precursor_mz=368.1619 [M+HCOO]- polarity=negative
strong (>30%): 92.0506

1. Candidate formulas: C19H21N3O2 (+1.0 ppm), C11H22F5N3O2 (+1.5 ppm), C14H24F3N3S (-1.9 ppm), C14H22ClN7 (+3.6 ppm), C14H21F4N3O (+5.0 ppm); 29 CHNOPSFCl formulas within 10 ppm
2. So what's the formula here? C19H21N3O2
3. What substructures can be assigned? amide, lactam, benzene ring, pyridine
4. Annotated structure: c1cc(C)ccc1CN1CCC(NC(=O)Cc2ccncc2)C1=O
5. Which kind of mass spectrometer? Bruker timsTOF Pro 2
6. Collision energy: 60 eV
7. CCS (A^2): 194.6
